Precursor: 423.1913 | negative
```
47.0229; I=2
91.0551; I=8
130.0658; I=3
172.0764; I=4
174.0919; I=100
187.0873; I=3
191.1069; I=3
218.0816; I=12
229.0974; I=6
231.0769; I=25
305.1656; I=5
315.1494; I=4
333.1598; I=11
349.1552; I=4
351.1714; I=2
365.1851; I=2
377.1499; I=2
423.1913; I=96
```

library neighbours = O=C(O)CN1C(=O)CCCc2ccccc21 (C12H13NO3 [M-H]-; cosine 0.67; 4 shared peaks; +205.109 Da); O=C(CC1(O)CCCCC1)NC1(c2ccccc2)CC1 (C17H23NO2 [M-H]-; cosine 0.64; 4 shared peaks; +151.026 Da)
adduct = [M-H]-
formula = C24H28N2O5
smiles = CCOC(=O)C(CCc1ccccc1)NC1CCc2ccccc2N(CC(=O)O)C1=O
name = benazepril
instrument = Orbitrap ID-X
collision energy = NCE 20%
